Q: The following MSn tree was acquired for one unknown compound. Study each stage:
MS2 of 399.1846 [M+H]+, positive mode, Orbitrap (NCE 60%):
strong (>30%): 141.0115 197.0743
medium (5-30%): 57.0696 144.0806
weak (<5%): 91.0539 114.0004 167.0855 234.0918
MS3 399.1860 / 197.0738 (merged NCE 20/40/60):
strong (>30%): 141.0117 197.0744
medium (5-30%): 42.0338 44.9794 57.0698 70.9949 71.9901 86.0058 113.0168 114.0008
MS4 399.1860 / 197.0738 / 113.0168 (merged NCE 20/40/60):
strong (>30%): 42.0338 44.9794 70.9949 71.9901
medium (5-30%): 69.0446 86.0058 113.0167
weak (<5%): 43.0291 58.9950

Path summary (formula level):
C21H27N4O2S+, minus C12H14N2O gives C9H13N2OS+, minus C5H8O gives C4H5N2S+
Formula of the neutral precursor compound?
C21H26N4O2S
Any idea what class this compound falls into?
Indoles
Enter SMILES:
CC(=O)N(CC(C)C)c1nc(C)c(C(=O)NCCc2c[nH]c3ccccc23)s1
